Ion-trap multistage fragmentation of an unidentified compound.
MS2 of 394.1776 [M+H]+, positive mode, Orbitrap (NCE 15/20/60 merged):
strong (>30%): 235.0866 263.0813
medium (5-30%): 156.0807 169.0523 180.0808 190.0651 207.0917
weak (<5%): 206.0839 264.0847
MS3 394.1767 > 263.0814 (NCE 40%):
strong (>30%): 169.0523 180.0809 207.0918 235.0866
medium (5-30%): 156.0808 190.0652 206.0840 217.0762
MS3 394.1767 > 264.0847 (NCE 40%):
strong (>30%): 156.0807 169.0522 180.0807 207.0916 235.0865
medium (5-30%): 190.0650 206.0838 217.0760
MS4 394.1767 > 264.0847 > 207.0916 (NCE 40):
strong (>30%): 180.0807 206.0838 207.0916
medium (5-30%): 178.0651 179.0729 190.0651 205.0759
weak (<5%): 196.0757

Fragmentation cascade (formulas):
C22H24N3O4+ -(C6H13NO2)-> C16H11N2O2+
formula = C22H23N3O4
smiles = CC(C)CC(NC(=O)Cn1nc(-c2cccc3ccccc23)ccc1=O)C(=O)O
